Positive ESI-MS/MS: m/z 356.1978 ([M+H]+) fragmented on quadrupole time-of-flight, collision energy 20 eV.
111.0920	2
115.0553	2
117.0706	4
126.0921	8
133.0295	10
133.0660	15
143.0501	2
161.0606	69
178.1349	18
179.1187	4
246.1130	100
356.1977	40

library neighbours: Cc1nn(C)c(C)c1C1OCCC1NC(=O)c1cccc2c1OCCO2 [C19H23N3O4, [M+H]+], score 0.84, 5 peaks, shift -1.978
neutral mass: 355.1896
candidate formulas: C20H25N3O3 (+2.6 ppm), C15H23F2N7O (-7.6 ppm), C10H29N9OS2 (-8.8 ppm); 42 CHNOPSFCl formulas within 10 ppm
formula: C20H25N3O3
fragments: 246.1130 C14H16NO3+; 179.1187 C10H15N2O+; 178.1349 C10H16N3+; 161.0606 C10H9O2+; 133.0660 C9H9O+; 133.0295 C8H5O2+; 117.0706 C9H9+
smiles: c1(C)c(C2OCCC2NC(=O)c2ccccc2OC2CC2)c(C)nn1C
